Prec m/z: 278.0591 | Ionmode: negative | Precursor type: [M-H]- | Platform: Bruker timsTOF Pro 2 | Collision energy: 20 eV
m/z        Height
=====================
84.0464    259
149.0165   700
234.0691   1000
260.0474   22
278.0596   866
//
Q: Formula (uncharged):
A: C14H14ClNO3
Q: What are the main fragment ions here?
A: 234.0691 C13H13ClNO-, 149.0165 C9H6Cl-, 84.0464 C4H6NO-
Q: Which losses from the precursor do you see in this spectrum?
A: CO2 (carbon dioxide) to 234.0691
Q: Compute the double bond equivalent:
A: 8
Q: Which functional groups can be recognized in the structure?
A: carboxylic acid, amide, benzene ring, aryl chloride
Q: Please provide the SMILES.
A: O=C(O)C1CC1C(=O)NC1CCc2c(Cl)cccc21
